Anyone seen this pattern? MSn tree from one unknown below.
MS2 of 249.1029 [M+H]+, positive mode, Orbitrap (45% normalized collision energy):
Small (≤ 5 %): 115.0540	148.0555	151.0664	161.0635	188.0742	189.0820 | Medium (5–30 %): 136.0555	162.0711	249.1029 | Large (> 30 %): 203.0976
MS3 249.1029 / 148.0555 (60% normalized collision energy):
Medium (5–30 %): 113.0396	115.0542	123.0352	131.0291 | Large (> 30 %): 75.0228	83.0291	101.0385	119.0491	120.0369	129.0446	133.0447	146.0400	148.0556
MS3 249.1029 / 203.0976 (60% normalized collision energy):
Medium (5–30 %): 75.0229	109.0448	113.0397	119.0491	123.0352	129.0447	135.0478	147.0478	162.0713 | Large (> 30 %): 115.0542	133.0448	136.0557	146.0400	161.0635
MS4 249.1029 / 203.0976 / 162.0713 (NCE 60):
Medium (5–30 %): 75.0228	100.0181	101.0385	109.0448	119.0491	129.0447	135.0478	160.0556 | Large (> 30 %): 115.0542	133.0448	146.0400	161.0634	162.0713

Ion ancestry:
C13H14FN2O2+, minus CH2O2 gives C12H12FN2+, minus C2H3N gives C10H9FN+
Composition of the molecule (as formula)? C13H13FN2O2. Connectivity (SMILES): c1(F)ccc(-n2nc(C)c(CC(=O)O)c2C)cc1.
